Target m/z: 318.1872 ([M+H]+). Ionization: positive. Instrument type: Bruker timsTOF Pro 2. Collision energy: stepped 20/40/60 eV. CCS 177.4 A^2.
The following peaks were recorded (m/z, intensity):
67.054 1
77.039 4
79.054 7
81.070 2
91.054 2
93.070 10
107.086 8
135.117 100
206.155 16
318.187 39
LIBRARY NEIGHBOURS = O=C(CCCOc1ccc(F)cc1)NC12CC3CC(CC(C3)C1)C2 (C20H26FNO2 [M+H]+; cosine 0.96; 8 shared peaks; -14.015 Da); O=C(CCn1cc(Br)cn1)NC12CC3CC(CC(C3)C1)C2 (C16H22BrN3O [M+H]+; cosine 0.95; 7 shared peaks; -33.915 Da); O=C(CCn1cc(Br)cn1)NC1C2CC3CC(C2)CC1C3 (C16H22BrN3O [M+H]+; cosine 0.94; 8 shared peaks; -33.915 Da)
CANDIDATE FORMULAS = C14H27F4NS (-0.3 ppm), C19H24FNO2 (+2.6 ppm), C9H25F2N7OS (-3.2 ppm), C13H26F3NO4 (-4.6 ppm), C22H23NO (+6.2 ppm); 18 CHNOPSFCl formulas within 10 ppm
FORMULA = C19H24FNO2
SMILES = O=C(NCCOc1ccccc1F)C12CC3CC(CC(C3)C1)C2
